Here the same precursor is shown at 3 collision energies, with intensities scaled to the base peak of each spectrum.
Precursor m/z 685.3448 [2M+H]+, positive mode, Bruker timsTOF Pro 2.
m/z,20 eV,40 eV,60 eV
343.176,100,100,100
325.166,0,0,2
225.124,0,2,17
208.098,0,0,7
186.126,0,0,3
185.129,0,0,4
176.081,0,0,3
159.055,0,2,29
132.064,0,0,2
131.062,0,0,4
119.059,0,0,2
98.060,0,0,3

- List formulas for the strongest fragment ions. 343.176 C18H23N4O3+, 225.124 C11H17N2O3+, 159.055 C9H7N2O+
- Anyone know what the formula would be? C18H22N4O3
- Proposed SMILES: O=C(Cn1cnc2ccccc21)NC1CCC(=O)NC1C1CCCO1
